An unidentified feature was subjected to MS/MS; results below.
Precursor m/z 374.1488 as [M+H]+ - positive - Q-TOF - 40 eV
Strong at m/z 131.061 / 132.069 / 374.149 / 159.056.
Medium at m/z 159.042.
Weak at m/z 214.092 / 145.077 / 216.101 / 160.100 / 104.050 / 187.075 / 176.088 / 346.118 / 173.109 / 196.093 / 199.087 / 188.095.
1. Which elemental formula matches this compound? C20H18F3N3O
2. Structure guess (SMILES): O=C(Cc1c[nH]c2ncccc12)N(Cc1ccccc1C(F)(F)F)C1CC1
3. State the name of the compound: N-cyclopropyl-2-{1H-pyrrolo[2,3-b]pyridin-3-yl}-N-{[2-(trifluoromethyl)phenyl]methyl}acetamide
